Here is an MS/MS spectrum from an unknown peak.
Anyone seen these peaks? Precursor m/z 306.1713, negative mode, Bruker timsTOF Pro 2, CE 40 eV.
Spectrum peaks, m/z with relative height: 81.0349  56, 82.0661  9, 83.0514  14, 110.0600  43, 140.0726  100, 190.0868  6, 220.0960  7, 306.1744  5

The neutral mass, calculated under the [M-H]- assumption, is 306.1713 + 1.0073 = 307.1786 Da.
15 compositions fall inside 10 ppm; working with C17H25NO4 (+0.7 ppm; RDBE 6).
Fragment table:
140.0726 C7H10NO2-, loss of C10H14O2
110.0600 C6H8NO-, loss of C11H16O3
83.0514 C5H7O-, loss of C12H17NO3
82.0661 C5H8N-, loss of C12H16O4
81.0349 C5H5O-, loss of C12H19NO3
Bond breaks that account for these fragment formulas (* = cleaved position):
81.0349 *c1ccc(C)o1
Our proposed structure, Cc1ccc(C(=O)NC(C2CCOCC2)C2(CO)CCC2)o1, matches the formula C17H25NO4.
